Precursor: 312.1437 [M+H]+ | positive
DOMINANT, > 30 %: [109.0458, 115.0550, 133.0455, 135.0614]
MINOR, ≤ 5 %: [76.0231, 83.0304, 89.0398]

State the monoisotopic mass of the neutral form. 311.1355
What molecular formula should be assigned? C16H22FNO2S
Q: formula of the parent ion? C16H23FNO2S+
Annotated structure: CC(C)(C)S(=O)CCNC(=O)C1(c2ccc(F)cc2)CC1
Common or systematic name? 1-(4-fluorophenyl)-N-[2-(2-methylpropane-2-sulfinyl)ethyl]cyclopropane-1-carboxamide
Instrument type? Bruker timsTOF Pro 2
Which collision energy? 60 eV
CCS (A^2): 174.8
